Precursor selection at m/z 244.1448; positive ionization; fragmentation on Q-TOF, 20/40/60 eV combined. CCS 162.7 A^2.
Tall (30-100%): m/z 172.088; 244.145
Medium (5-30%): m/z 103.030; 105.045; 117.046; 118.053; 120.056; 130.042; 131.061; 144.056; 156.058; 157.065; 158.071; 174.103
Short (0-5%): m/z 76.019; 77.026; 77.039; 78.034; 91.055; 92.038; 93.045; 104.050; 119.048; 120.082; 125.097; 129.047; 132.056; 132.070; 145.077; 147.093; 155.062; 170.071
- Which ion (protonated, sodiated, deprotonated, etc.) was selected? [M+H]+
- Which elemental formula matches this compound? C14H17N3O
- Key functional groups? nitrile; pyridine
- Candidate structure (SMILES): CC1(C)C(Nc2ccc(C#N)nc2)C2CCOC21
